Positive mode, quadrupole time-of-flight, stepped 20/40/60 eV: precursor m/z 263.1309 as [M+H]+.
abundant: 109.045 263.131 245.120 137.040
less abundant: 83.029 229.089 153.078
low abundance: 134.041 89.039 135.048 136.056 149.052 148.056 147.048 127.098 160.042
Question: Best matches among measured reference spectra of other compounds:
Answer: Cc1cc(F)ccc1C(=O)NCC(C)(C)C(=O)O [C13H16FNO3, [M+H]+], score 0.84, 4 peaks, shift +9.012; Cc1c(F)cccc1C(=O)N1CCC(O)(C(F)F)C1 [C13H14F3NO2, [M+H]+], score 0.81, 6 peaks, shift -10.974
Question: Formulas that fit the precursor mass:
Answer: C13H15FN4O (+2.4 ppm), C13H23FS2 (+4.2 ppm), C16H14N4 (+6.8 ppm); 15 CHNOPSFCl formulas within 10 ppm
Question: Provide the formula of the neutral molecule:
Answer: C13H15FN4O
Question: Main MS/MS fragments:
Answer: 245.120 C13H14FN4+; 229.089 C12H10FN4+; 153.078 C6H9N4O+; 137.040 C8H6FO+; 135.048 C8H6FN+; 134.041 C8H5FN+; 109.045 C7H6F+; 89.039 C7H5+
Question: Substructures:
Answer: amide, benzene ring, aryl fluoride
Question: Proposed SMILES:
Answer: Cc1ccc(F)cc1C(=O)Nc1nnc(C(C)C)[nH]1
